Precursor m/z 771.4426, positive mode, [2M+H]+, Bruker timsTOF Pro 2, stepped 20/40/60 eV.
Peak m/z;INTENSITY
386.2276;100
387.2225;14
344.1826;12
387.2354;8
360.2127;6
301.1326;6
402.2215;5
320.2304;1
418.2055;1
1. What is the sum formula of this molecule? C22H28FN3O2
2. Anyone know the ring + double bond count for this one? 10
3. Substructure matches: amide; methoxy; tertiary amine; aniline nitrogen; benzene ring; piperazine; aryl fluoride
4. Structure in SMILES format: COc1cccc(C(=O)Nc2cc(C)cc(N3CCN(C(C)C)CC3)c2)c1F
